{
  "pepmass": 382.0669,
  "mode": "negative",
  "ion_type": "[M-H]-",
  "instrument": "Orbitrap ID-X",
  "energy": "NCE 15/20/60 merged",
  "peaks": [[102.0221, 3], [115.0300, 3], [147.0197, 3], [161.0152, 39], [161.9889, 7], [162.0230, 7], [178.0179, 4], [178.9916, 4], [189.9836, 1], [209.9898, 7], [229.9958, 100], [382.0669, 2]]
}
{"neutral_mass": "383.0751", "formula": "C16H15F2N3O4S", "rdbe": "10", "class": "Benzimidazoles / Sulfinylbenzimidazoles", "groups": "methoxy; benzene ring; pyridine; imidazole", "name": "pantoprazole", "smiles": "COc1ccnc(C[S+]([O-])c2nc3ccc(OC(F)F)cc3[nH]2)c1OC"}
